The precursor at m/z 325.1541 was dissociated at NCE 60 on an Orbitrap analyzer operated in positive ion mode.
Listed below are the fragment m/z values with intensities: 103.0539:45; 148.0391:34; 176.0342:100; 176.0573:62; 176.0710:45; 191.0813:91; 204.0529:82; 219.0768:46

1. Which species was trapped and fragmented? [M+H]+
2. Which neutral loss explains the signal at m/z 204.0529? C9H13
3. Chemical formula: C19H20N2O3
4. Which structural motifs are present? lactam, methoxy, benzene ring
5. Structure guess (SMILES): COc1ccc2c(c1OC)C(C)=NC(Cc1ccccc1)C(=O)N2
